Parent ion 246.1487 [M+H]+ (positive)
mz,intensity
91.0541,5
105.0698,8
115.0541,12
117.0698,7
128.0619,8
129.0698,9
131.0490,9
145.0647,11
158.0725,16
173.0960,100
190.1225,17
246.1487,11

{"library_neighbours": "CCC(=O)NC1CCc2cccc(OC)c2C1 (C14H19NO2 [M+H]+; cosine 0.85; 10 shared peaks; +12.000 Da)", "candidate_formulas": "C15H19NO2 (-0.6 ppm), C10H20ClN5 (+2.9 ppm), C8H19N7S (-3.4 ppm), C10H19F4NO (+4.7 ppm)", "formula": "C15H19NO2", "class": "Organoheterocyclic compounds / Coumarans", "name": "Tasimelteon", "smiles": "CCC(=O)NCC1CC1c1cccc2c1CCO2", "instrument": "Orbitrap ID-X, MSn scans merged into one pseudo-MS2", "collision_energy": "NCE 15/20/40/60 merged"}
